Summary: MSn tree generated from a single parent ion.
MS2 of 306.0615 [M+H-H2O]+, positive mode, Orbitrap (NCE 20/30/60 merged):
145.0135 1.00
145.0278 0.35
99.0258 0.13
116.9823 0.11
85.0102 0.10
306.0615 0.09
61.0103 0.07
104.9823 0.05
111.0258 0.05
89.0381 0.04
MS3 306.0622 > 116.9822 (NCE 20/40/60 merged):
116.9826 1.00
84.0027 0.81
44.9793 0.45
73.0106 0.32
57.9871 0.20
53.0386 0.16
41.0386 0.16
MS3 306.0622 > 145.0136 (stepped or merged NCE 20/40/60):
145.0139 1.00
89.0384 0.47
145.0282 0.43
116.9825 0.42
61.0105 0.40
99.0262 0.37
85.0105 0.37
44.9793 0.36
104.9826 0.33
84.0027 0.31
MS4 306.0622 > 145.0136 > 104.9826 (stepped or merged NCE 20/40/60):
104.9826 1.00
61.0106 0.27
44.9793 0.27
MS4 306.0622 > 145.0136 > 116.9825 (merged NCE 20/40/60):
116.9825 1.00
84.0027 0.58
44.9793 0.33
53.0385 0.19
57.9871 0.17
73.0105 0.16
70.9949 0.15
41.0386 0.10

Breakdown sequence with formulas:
C15H16NO2S2+ -(C11H11NO2)-> C4H5S2+
C15H16NO2S2+ -(C9H7NO2)-> C6H9S2+ -(C3H4)-> C3H5S2+
C15H16NO2S2+ -(C9H7NO2)-> C6H9S2+ -(C2H4)-> C4H5S2+
1. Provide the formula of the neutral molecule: C15H17NO3S2
2. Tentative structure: O=C(NCC1(O)CSCCSC1)c1cc2ccccc2o1
